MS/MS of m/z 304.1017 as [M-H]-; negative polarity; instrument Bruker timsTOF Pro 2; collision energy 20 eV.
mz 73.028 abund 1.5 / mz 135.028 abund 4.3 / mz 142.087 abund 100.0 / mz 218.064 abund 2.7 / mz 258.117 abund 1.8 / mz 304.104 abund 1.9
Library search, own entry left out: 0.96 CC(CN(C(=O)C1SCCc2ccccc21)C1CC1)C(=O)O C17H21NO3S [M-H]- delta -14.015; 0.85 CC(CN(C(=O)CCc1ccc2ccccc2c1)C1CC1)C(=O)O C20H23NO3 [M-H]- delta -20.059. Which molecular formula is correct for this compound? C16H19NO3S. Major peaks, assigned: 142.087 C7H12NO2-, 135.028 C8H7S-. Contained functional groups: carboxylic acid; amide; thioether; benzene ring. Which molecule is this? 3-[N-cyclopropyl-1-(2,3-dihydro-1-benzothiophen-3-yl)formamido]-2-methylpropanoic acid. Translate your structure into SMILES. S1CC(C(=O)N(CC(C)C(=O)O)C2CC2)c2ccccc21.
